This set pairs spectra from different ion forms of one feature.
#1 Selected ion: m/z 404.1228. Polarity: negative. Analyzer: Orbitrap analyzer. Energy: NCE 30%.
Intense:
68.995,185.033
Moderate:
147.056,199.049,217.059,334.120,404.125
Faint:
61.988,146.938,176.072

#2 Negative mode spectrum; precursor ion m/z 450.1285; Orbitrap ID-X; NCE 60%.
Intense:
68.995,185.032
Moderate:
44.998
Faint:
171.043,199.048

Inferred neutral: 405.1301 from 404.1228 as [M-H]-; 405.1303 from 450.1285 as [M+HCOO]-
What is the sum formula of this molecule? C20H18F3N3O3. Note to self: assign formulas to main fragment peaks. from the [M-H]- precursor, 334.120 C19H16N3O3-; 199.049 C9H6F3N2-; 185.033 C8H4F3N2-; 176.072 C10H10NO2-; 68.995 CF3-. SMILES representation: c12ccccc1n(CC(=O)NCc1ccc3c(c1)OCCCO3)c(C(F)(F)F)n2. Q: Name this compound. N-[(3,4-DIHYDRO-2H-1,5-BENZODIOXEPIN-7-YL)METHYL]-2-[2-(TRIFLUOROMETHYL)-1H-1,3-BENZODIAZOL-1-YL]ACETAMIDE.
